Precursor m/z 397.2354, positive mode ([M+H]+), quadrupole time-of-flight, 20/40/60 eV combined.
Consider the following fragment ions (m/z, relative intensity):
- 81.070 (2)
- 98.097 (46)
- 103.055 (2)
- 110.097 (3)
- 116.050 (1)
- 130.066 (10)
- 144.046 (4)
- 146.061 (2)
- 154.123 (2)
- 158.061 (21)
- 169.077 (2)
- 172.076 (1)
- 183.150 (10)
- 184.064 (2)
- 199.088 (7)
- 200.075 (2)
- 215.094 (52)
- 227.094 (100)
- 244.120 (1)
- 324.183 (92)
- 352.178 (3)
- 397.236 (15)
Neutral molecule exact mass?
396.2274
What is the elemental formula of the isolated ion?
C21H29N6O2+
Note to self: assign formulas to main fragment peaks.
324.183 C18H22N5O+; 227.094 C12H11N4O+; 215.094 C11H11N4O+; 183.150 C10H19N2O+; 98.097 C6H12N+
Empirical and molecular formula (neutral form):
C21H28N6O2
2D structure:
CCNC(=O)C1(NCc2nnc3n(C)c(=O)c4cc(C)ccc4n23)CCCCC1
